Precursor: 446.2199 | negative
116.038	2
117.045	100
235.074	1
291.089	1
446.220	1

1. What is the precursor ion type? [M-H]-
2. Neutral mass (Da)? 447.2270
3. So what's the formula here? C25H29N5O3
4. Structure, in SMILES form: O=C(Nc1cccc(C(=O)N2CCCC(CN3CCOCC3)C2)c1)c1ccc2nc[nH]c2c1
5. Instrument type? Orbitrap ID-X
6. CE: NCE 60%
